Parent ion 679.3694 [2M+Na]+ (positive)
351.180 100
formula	C18H24N4O2
rdbe	9
instrument	Bruker timsTOF Pro 2
collision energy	20 eV
ccs	253.2
